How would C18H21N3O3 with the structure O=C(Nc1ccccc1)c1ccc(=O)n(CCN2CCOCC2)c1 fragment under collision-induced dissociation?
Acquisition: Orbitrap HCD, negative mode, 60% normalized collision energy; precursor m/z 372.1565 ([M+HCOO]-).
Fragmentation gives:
- intense (>30%): 94.0291 [C5H4NO-]
- moderate (5-30%): 213.0659 [C12H9N2O2-],151.0868 [C8H11N2O-],120.0448 [C7H6NO-],96.0448 [C5H6NO-],41.9980 [CNO-],326.1500 [C18H20N3O3-],84.0448 [C4H6NO-]
